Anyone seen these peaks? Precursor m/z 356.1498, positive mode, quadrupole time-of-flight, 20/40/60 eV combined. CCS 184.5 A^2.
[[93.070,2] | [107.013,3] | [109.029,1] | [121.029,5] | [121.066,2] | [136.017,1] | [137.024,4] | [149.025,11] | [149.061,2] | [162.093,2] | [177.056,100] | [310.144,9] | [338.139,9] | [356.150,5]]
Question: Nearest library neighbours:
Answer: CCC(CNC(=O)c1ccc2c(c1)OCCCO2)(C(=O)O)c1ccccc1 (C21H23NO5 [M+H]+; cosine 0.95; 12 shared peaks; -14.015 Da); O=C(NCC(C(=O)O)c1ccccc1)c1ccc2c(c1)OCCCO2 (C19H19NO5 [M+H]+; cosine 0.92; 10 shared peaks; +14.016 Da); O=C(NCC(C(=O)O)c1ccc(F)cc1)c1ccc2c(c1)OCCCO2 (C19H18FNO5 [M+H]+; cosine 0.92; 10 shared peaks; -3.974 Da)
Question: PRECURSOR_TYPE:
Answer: [M+H]+
Question: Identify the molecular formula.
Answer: C20H21NO5
Question: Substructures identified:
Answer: carboxylic acid, amide, benzene ring
Question: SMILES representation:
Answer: CC(CNC(=O)c1ccc2c(c1)OCCCO2)(C(=O)O)c1ccccc1
Question: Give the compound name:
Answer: 3-[(3,4-dihydro-2H-1,5-benzodioxepin-7-yl)formamido]-2-methyl-2-phenylpropanoic acid
